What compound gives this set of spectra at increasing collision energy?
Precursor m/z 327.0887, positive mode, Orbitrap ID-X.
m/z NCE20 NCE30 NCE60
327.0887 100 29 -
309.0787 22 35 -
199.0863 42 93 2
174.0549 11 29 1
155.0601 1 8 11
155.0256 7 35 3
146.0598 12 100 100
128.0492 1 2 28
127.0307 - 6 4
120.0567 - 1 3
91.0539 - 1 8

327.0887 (C18H16ClN2O2+) is most intense at low collision energy but is overtaken by 146.0598 (C9H8NO+) at high collision energy.
- Which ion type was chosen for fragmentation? [M+H]+
- Neutral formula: C18H15ClN2O2
- Identify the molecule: N-[2-(4-chlorophenoxy)ethyl]-2-quinolinecarboxamide
- Canonical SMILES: Clc1ccc(OCCNC(=O)c2ccc3ccccc3n2)cc1
